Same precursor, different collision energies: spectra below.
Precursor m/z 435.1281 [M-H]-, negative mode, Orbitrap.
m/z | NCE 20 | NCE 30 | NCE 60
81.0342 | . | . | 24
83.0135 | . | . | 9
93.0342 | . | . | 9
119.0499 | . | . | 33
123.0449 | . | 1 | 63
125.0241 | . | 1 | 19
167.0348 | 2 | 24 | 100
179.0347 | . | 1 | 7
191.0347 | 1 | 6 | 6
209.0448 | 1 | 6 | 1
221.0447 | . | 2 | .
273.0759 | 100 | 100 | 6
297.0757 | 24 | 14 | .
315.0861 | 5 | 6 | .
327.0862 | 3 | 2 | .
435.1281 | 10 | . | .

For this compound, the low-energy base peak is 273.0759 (C15H13O5-) and the high-energy base peak is 167.0348 (C8H7O4-).
{"fragments": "297.0757 C17H13O5-, 273.0759 C15H13O5-, 167.0348 C8H7O4-, 125.0241 C6H5O3-, 123.0449 C7H7O2-, 119.0499 C8H7O-, 81.0342 C5H5O-", "formula": "C21H24O10", "np_class": "Shikimates and Phenylpropanoids > Flavonoids", "name": "Trilobatin", "smiles": "O=C(CCc1ccc(O)cc1)c1c(O)cc(OC2OC(CO)C(O)C(O)C2O)cc1O", "reported_from": "Lithocarpus polystachyus, Lithocarpus litseifolius and others"}
